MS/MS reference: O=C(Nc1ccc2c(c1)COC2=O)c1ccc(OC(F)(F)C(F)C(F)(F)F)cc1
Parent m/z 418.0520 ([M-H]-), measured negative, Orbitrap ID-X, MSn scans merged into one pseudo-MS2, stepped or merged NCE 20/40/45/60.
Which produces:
41.998=19(CNO-) 80.995=4(C2F3-) 92.050=3(C6H6N-) 102.035=4(C7H4N-) 120.045=21(C7H6NO-) 130.029=3(C8H4NO-) 146.024=8(C8H4NO2-) 146.987=100(C3F5O-) 166.066=2(C12H8N-) 174.019=18 194.060=6 195.044=3 221.047=11 222.055=33 266.045=49 418.050=4(C18H10F6NO4-)
